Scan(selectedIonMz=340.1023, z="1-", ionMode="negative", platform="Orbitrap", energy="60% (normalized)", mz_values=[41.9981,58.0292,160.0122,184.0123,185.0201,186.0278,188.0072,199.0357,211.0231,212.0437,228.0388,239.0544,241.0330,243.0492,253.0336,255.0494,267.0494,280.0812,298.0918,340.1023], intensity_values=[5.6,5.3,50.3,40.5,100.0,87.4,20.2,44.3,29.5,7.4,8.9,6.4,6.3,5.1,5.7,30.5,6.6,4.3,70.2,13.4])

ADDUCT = [M-H]-
FORMULA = C14H14F3N5O2
SMILES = CC(=O)N1CCN(C(=O)c2cncc3[nH]c(C(F)(F)F)nc23)CC1
